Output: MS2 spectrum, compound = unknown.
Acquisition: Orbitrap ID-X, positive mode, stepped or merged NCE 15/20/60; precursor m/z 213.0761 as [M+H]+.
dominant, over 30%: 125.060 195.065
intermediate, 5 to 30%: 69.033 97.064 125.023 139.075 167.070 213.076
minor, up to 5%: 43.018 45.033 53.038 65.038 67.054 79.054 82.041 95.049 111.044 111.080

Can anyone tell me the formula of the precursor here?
C10H13O5+
Give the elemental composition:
C10H12O5
To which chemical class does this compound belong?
Organoheterocyclic compounds > Pyrans > Pyranones and derivatives
2D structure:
COc1cc(C(C)CC(=O)O)oc(=O)c1
